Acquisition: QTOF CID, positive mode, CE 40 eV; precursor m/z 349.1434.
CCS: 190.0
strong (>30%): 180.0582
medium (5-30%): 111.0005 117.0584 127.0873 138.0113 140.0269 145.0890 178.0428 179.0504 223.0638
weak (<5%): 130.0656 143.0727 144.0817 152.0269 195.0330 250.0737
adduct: [M+H]+
candidate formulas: C17H21ClN4O2 (+2.4 ppm), C17H29ClOS2 (+3.7 ppm), C18H24N2OS2 (+9.0 ppm), C22H21ClN2 (-9.2 ppm); 81 CHNOPSFCl formulas within 10 ppm
formula: C17H21ClN4O2
precursor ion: C17H22ClN4O2+
fragments: 180.0582 C10H11ClN+; 178.0428 C10H9ClN+; 138.0113 C7H5ClN+
smiles: CN(C)Cc1cc(C(=O)NC2CCN(c3ccc(Cl)cc3)C2)no1
